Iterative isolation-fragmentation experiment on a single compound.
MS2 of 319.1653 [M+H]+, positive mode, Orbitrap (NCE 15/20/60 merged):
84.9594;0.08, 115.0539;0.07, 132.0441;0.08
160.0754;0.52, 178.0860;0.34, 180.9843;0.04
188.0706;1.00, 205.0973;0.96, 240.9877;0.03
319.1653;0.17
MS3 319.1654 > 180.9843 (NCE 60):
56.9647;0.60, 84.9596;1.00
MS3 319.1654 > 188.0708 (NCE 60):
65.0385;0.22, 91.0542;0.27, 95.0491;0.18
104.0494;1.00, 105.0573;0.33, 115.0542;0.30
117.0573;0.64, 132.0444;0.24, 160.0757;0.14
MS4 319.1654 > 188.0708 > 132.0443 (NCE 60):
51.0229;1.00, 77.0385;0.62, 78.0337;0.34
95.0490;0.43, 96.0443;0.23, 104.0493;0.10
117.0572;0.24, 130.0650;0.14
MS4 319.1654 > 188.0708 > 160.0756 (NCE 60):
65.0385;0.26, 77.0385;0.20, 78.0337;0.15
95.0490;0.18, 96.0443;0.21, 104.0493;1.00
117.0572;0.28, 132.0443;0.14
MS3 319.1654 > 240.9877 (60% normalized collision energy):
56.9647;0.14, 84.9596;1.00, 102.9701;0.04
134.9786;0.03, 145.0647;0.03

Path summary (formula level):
C17H23N2O4+ -(C6H13NO2)-> C11H10NO2+ -(C3H4O)-> C8H6NO+
C17H23N2O4+ -(C6H13NO2)-> C11H10NO2+ -(CO)-> C10H10NO+
1. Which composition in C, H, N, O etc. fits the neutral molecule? C17H22N2O4
2. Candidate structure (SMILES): O=C(NC1(CO)CCOCC1)c1cccc(N2CCCC2=O)c1
